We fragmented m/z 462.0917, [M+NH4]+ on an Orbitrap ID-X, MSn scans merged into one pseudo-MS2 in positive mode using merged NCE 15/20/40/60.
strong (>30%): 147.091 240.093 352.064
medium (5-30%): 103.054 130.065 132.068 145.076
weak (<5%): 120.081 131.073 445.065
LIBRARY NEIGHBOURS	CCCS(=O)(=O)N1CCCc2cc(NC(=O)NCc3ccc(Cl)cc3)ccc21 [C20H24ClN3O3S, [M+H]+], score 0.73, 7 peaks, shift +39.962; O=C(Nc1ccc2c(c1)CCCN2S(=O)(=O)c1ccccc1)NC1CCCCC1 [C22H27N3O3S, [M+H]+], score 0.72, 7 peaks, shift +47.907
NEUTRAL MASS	444.0580
FORMULA	C18H21ClN2O5S2
GROUPS	methoxy; aniline nitrogen; sulfonamide; benzene ring; aryl chloride
SMILES	N(c1ccc2c(c1)CCCN2S(=O)(=O)CC)S(=O)(=O)c1cc(Cl)ccc1OC
